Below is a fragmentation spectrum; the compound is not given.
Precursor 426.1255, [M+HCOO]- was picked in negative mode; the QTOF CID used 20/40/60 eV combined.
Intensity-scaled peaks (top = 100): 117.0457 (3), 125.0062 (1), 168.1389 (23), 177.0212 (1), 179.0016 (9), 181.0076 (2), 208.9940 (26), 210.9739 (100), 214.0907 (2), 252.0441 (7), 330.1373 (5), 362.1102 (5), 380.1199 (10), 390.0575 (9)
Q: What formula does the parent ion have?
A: C19H25ClN3O4S-
Q: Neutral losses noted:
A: CH2O2 (formic acid from the adduct) to 380.1199
Q: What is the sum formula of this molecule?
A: C18H24ClN3O2S
Q: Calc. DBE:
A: 8
Q: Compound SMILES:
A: Clc1ccc2nc(CS(=O)CC(=O)NC3CCCC(C)C3C)cn2c1
